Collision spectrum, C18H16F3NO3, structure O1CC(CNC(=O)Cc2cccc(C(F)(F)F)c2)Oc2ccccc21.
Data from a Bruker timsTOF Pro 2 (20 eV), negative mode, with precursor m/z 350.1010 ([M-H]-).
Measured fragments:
159.0430 999
350.1016 109
164.0718 67
109.0296 66
